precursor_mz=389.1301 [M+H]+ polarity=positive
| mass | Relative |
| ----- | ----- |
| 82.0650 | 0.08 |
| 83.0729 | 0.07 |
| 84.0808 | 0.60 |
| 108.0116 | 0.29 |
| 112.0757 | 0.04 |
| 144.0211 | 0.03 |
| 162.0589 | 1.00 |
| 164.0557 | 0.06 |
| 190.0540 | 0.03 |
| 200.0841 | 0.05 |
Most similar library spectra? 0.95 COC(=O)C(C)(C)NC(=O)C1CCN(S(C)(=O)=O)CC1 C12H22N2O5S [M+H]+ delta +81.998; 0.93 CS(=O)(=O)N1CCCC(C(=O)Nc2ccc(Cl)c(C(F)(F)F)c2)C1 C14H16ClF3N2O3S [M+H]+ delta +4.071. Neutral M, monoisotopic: 388.1224. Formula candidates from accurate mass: C17H25ClN2O4S (+1.2 ppm), C11H21FN4O10 (-3.5 ppm), C16H30Cl2O4S (-3.5 ppm), C18H26ClFN2S2 (+4.7 ppm), C12H23ClF2N6O2S (-8.1 ppm); 151 CHNOPSFCl formulas within 10 ppm. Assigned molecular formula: C17H25ClN2O4S. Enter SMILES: CC(C)COc1ccc(NC(=O)C2CCN(S(C)(=O)=O)CC2)cc1Cl. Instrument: Bruker timsTOF Pro 2. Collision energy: 40 eV. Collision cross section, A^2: 196.5.
